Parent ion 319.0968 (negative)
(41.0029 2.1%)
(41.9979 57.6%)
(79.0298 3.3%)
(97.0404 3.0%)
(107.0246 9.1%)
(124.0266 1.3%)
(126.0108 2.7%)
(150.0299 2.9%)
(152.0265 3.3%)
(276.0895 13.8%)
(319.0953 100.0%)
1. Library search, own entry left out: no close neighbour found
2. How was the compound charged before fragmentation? [M-H]-
3. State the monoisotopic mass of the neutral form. 320.1040
4. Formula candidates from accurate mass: C15H17ClN4O2 (+0.2 ppm), C21H17FS (+1.8 ppm), C9H18F2N2O8 (+3.0 ppm), C11H15F3N6S (+3.0 ppm), C12H18ClFN4O3 (-3.3 ppm); 34 CHNOPSFCl formulas within 5 ppm
5. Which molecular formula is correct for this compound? C15H17ClN4O2
6. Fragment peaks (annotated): 107.0246 C5H3N2O-, 79.0298 C4H3N2-, 41.9979 CNO-
7. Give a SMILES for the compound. O=c1cc(CN2CCN(c3ccc(Cl)cc3)CC2)[nH]c(=O)[nH]1
8. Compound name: 6-{[4-(4-chlorophenyl)-1-piperazinyl]methyl}-2,4(1H,3H)-pyrimidinedione
9. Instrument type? Orbitrap ID-X, MSn scans merged into one pseudo-MS2
10. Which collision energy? NCE 20/40/45/60 merged
